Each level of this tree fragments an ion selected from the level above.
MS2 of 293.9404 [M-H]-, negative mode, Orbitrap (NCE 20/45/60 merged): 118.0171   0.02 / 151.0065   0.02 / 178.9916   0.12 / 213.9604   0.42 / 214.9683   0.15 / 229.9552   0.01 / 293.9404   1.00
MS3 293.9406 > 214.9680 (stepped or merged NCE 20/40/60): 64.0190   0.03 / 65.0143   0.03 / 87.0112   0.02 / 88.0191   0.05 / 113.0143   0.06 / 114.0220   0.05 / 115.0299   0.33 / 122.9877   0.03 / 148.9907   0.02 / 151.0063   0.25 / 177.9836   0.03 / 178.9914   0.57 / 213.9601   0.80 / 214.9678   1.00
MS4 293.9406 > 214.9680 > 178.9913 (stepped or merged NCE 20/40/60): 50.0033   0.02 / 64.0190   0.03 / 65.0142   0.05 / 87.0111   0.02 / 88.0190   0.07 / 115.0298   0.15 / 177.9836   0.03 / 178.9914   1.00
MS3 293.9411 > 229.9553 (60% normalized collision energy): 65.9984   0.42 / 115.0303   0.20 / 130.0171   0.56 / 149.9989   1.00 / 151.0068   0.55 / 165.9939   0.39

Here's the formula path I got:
C7H5ClN3O4S2- -(HNO2S)-> C7H4ClN2O2S- -(ClH)-> C7H3N2O2S-
formula	C7H6ClN3O4S2
class	Organoheterocyclic compounds > Thiadiazines > Benzothiadiazines
name	chlorothiazide
smiles	S1(=O)(=O)N=CNc2cc(Cl)c(S(N)(=O)=O)cc21
